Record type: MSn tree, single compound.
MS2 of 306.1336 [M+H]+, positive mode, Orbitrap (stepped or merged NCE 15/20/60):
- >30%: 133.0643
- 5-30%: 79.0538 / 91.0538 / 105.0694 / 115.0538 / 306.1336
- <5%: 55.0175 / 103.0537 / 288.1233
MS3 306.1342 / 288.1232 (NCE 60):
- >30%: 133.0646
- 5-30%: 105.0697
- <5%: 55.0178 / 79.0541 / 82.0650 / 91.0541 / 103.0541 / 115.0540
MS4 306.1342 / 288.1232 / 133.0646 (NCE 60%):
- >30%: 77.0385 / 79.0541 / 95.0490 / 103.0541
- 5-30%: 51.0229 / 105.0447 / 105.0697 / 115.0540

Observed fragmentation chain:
C16H20NO5+, minus H2O gives C16H18NO4+, minus C7H9NO3 gives C9H9O+
1. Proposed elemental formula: C16H19NO5
2. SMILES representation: O=C(O)CC1COCCN1C(=O)C1OCCc2ccccc21
